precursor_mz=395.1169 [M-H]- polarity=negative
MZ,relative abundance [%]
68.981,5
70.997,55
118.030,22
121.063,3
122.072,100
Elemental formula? C20H20N4O3S
Compute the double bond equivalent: 13
Resolved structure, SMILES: CCn1nc(NC(=O)Cc2csc(-c3ccc4c(c3)OCO4)n2)cc1C1CC1
What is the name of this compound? 2-[2-(1,3-dioxaindan-5-yl)-1,3-thiazol-4-yl]-N-(5-cyclopropyl-1-ethyl-1H-pyrazol-3-yl)acetamide
Which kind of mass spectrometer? Bruker timsTOF Pro 2
Energy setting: 60 eV
CCS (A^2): 210.0
